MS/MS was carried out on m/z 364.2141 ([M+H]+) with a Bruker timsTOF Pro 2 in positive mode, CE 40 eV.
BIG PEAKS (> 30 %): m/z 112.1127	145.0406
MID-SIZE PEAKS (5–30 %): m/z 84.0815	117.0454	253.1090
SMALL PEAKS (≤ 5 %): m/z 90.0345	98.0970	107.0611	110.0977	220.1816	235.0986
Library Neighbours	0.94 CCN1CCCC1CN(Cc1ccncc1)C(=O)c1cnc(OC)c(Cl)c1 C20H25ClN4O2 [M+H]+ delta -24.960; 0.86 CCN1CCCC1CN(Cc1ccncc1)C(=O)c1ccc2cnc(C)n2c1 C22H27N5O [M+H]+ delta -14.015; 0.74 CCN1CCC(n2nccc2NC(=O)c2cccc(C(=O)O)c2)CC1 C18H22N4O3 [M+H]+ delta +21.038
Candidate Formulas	C21H25N5O (+2.5 ppm), C15H27F2N5O3 (-3.8 ppm), C13H29N7O3S (+4.3 ppm); 31 CHNOPSFCl formulas within 10 ppm
Formula	C21H25N5O
Groups	amide, tertiary amine, benzene ring, pyridine, pyrrolidine, pyrazole
Smiles	n1ccc(CN(CC2CCCN2CC)C(=O)c2cccc3cn[nH]c23)cc1
